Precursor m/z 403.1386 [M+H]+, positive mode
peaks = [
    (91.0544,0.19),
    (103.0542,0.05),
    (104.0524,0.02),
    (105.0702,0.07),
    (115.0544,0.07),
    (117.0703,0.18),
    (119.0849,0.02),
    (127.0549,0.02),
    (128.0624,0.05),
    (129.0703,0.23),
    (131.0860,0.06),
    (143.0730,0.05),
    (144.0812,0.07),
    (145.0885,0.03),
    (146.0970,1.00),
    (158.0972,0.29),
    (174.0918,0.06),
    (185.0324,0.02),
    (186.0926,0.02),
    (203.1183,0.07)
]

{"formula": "C20H17F3N4O2", "precursor_ion": "C20H18F3N4O2+", "smiles": "NC(=O)C1(c2ccccc2)CCN(Cc2nc(-c3cc(F)c(F)c(F)c3)no2)C1", "instrument": "Bruker timsTOF Pro 2", "collision_energy": "60 eV", "ccs": "195.1"}
